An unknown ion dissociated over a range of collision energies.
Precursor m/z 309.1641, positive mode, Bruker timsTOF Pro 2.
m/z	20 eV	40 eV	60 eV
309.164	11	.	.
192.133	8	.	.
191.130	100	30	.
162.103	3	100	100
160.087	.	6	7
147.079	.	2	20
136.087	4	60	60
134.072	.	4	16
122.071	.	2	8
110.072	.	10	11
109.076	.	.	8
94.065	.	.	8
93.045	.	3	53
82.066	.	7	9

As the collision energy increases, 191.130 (C10H15N4+) gives way to 162.103 (C9H12N3+) as the dominant ion.
Adduct	[M+H]+
Fragments	191.130 C10H15N4+, 162.103 C9H12N3+, 136.087 C7H10N3+, 134.072 C7H8N3+, 110.072 C5H8N3+, 93.045 C5H5N2+
Formula	C14H18F2N6
Name	2-(4-{[1-(difluoromethyl)-1H-imidazol-2-yl]methyl}piperazin-1-yl)-4-methylpyrimidine
Smiles	Cc1ccnc(N2CCN(Cc3nccn3C(F)F)CC2)n1
